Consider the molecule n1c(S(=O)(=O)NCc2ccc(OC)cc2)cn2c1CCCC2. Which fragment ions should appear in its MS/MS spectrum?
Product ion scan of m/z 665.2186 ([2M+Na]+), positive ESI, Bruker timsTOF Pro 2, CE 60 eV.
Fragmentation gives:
[344.1037, 100.0],
[121.0658, 30.5]
Collision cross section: 293.1
